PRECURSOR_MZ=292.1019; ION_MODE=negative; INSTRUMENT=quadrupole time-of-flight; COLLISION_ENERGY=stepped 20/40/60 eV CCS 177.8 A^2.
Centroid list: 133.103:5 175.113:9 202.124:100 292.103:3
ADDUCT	[M-H]-
FORMULA	C15H19NO3S
FRAGMENTS	202.124 C13H16NO-; 175.113 C12H15O-; 133.103 C10H13-
GROUPS	carboxylic acid; amide; thioether; benzene ring
SMILES	CC(C)(C)c1ccc(C(=O)N2CSCC2C(=O)O)cc1
